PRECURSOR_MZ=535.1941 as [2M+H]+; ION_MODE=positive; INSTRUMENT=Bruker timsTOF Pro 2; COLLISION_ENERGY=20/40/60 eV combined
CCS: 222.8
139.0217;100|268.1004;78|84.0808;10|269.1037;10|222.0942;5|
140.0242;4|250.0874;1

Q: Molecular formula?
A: C13H17NO3S
Q: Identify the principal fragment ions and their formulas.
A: 268.1004 C13H18NO3S+; 222.0942 C12H16NOS+; 139.0217 C7H7OS+; 84.0808 C5H10N+
Q: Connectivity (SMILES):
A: Cc1cc(C(=O)N2CCCCC2C(=O)O)sc1C
